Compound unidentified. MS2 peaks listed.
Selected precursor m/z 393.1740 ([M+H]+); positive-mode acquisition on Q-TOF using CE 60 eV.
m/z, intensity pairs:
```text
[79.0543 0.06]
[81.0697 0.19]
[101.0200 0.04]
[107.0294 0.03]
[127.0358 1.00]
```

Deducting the [M+H]+ adduct from the precursor gives 393.1740 - 1.0073 = 392.1667 Da.
Elemental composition C19H22F2N4O3 (+1.9 ppm, RDBE 10), picked from 115 formulas within 10 ppm.
Reading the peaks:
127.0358 C7H5F2+, loss of C12H18N4O3
81.0697 C6H9+, loss of C13H14F2N4O3
79.0543 C6H7+, loss of C13H16F2N4O3
Note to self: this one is COC(=O)C1CCC(NC(=O)c2nnn(Cc3ccc(F)cc3F)c2C)CC1, C19H22F2N4O3.
